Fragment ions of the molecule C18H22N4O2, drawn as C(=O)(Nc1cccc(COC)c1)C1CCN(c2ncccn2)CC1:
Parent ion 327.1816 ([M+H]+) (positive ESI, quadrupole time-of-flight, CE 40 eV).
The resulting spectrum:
96.0564 | 64; 108.0567 | 965; 134.0723 | 554; 160.0878 | 447; 162.1037 | 999;
172.0881 | 132; 190.0982 | 241; 200.1077 | 65
Collision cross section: 174.8
